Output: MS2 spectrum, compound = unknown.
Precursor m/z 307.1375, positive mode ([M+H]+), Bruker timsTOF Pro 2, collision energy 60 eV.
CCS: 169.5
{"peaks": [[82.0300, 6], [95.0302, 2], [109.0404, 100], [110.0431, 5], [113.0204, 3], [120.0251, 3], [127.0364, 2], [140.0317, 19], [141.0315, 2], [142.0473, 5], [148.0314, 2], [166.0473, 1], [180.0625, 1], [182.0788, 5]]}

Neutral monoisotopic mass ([M+H]+): 307.1375 - 1.0073 = 306.1302 Da
10 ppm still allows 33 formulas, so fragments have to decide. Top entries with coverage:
C12H17F3N4O2 -0.4 ppm, 88%
C13H21F2N2O2P -2.1 ppm, 92%
C15H16F2N4O +3.3 ppm, 91%
Tied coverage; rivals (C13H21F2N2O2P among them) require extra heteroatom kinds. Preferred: C15H16F2N4O, +3.3 ppm, RDBE 9.
Given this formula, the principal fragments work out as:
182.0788 C10H10F2N+, loss of C5H7N3O
142.0473 C7H6F2N+, loss of C8H11N3O
140.0317 C7H4F2N+, loss of C8H13N3O
109.0404 C5H5N2O+, loss of C10H12F2N2
82.0300 C4H4NO+, loss of C11H13F2N3
Portions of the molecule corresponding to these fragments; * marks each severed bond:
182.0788 *C1CCN(c2ccc(F)cc2F)C1
109.0404 *C(=O)c1cn[nH]c1C
The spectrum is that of N-[1-(2,4-difluorophenyl)pyrrolidin-3-yl]-5-methyl-1H-pyrazole-4-carboxamide, C15H16F2N4O, SMILES Cc1[nH]ncc1C(=O)NC1CCN(c2ccc(F)cc2F)C1.
